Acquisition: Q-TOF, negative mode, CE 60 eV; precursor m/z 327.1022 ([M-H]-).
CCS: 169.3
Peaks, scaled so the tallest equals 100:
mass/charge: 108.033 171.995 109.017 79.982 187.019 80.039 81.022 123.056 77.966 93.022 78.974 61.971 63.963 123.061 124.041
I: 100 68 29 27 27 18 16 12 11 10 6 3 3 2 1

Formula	C14H20N2O5S
Name	2-[1-(5-methoxypyridine-3-sulfonamido)cyclohexyl]acetic acid
Smiles	COc1cncc(S(=O)(=O)NC2(CC(=O)O)CCCCC2)c1
